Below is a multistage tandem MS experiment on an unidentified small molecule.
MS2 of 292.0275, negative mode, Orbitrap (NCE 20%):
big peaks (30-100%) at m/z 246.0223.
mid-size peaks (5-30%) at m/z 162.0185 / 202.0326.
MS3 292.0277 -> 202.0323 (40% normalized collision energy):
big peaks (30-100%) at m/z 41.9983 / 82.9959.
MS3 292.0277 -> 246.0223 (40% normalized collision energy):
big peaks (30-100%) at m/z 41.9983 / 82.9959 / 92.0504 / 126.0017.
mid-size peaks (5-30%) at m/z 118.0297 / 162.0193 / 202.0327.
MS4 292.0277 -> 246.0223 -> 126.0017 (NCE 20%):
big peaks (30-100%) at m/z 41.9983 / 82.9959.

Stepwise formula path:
C13H10NO5S- -(C2H2O4)-> C11H8NOS-
C13H10NO5S- -(CH2O2)-> C12H8NO3S- -(C7H4O2)-> C5H4NOS-
Precursor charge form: [M+HCOO]-. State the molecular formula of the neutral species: C12H9NO3S. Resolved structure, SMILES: O=C(O)c1cccc(NC(=O)c2cccs2)c1.
